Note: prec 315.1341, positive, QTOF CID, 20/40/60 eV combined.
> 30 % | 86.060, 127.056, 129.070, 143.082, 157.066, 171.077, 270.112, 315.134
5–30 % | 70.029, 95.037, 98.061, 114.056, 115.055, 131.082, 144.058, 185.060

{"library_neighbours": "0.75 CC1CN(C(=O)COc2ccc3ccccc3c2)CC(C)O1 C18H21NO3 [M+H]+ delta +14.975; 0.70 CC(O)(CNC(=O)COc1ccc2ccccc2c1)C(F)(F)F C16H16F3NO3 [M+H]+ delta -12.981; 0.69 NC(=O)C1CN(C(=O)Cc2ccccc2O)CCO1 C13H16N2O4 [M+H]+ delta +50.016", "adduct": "[M+H]+", "candidate_formulas": "C17H18N2O4 (+0.5 ppm), C12H19ClN6O2 (+3.3 ppm), C7H20Cl2N10 (+6.0 ppm), C13H24ClFO5 (-8.9 ppm), C20H20ClF (+9.8 ppm); 50 CHNOPSFCl formulas within 10 ppm", "formula": "C17H18N2O4", "fragments": "270.112 C16H16NO3+; 171.077 C7H11N2O3+; 157.066 C11H9O+; 143.082 C6H11N2O2+; 131.082 C5H11N2O2+; 129.070 C10H9+; 127.056 C10H7+; 86.060 C4H8NO+", "smiles": "NC(=O)C1CN(C(=O)COc2ccc3ccccc3c2)CCO1"}
